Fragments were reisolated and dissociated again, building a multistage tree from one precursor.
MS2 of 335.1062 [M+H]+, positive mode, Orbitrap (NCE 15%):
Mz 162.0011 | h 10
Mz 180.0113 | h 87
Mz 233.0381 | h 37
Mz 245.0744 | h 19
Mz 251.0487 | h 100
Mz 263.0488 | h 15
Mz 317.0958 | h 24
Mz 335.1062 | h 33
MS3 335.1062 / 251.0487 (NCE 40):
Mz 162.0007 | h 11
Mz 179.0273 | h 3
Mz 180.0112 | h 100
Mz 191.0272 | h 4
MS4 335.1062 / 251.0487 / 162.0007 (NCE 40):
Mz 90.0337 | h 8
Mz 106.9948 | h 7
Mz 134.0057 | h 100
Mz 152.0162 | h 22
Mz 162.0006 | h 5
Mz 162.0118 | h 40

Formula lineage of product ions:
C16H19N2O4S+, minus C5H8O gives C11H11N2O3S+, minus C3H7NO2 gives C8H4NOS+
Question: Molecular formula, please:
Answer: C16H18N2O4S
Question: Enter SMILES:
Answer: O=C(O)CCN(C(=O)c1cccc2scnc12)C1CCOCC1
Question: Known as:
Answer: 3-[1-(1,3-benzothiazol-4-yl)-N-(oxan-4-yl)formamido]propanoic acid
